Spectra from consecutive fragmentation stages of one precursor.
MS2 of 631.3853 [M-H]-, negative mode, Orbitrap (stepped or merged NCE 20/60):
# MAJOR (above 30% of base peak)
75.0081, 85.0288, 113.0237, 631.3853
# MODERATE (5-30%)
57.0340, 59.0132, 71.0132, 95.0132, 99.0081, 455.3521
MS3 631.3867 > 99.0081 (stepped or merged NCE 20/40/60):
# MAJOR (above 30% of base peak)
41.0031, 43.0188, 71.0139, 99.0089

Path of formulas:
C36H55O9- -(C32H52O6)-> C4H3O3-
{"formula": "C36H56O9", "class": "Terpene glycosides", "smiles": "CC1(C)CCC2(C(=O)O)CCC3(C)C(=CCC4C5(C)CCC(OC6OC(C(=O)O)C(O)C(O)C6O)C(C)(C)C5CCC43C)C2C1", "name": "Calenduloside E", "reported_from": "Hedera taurica, Aralia elata, among others"}
